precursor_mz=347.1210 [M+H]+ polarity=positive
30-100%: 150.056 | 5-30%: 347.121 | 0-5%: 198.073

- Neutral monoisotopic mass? 346.1129
- Identify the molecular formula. C18H16F2N2O3
- Give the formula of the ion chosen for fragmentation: C18H17F2N2O3+
- Can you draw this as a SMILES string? O=C(O)C(Cc1ccncc1)NC(=O)C1CC1c1ccc(F)c(F)c1
- Identify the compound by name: 2-{[2-(3,4-difluorophenyl)cyclopropyl]formamido}-3-(pyridin-4-yl)propanoic acid
- MS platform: Bruker timsTOF Pro 2
- CE: 20 eV
- CCS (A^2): 189.6
